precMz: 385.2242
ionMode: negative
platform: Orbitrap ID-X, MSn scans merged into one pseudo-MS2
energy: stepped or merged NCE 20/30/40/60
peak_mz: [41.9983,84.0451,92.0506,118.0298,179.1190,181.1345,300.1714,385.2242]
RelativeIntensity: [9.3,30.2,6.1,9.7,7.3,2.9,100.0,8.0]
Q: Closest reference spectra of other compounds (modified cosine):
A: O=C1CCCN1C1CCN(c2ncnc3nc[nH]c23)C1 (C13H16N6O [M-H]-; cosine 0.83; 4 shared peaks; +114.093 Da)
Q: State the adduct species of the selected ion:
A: [M-H]-
Q: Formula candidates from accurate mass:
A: C17H35FO8 (-0.3 ppm), C21H30N4O3 (-0.8 ppm), C18H31FN4O4 (-3.8 ppm); 26 CHNOPSFCl formulas within 5 ppm
Q: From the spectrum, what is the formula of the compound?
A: C21H30N4O3
Q: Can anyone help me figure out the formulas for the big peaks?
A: 300.1714 C17H22N3O2-; 179.1190 C10H15N2O-; 118.0298 C7H4NO-; 92.0506 C6H6N-; 84.0451 C4H6NO-; 41.9983 CNO-
Q: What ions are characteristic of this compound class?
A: 41.9983 = cyanate
Q: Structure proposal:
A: CN(CC1CCN(C(=O)Nc2ccccc2)CC1)C(=O)CCN1CCCC1=O
